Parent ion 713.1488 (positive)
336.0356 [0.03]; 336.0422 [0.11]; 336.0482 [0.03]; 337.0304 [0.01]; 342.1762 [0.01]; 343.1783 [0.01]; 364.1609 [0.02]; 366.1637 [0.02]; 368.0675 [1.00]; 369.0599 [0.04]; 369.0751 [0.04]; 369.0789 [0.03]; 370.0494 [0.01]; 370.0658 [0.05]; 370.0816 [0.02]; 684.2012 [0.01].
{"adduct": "[2M+Na]+", "formula": "C16H15N3O4S", "precursor_ion": "C32H30N6NaO8S2+", "instrument": "Bruker timsTOF Pro 2", "collision_energy": "40 eV", "ccs": "253.2"}
